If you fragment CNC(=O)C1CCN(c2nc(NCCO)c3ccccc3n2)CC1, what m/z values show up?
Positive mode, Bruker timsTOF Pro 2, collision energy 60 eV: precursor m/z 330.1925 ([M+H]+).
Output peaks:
243.1243:373[C13H15N4O+] 225.1136:343[C13H13N4+] 217.1090:987[C11H13N4O+] 211.0992:272[C12H11N4+] 199.0980:786[C11H11N4+] 197.0829:337[C11H9N4+] 188.0819:275[C10H10N3O+] 185.0829:276[C10H9N4+] 173.0833:327[C9H9N4+] 172.0870:252[C10H10N3+] 171.0563:407[C10H7N2O+] 170.0717:543[C10H8N3+] 158.0724:295[C9H8N3+] 157.0720:315 146.0700:236[C8H8N3+] 145.0403:595 144.0564:999[C8H6N3+] 143.0615:231[C9H7N2+] 131.0613:480[C8H7N2+] 117.0454:322
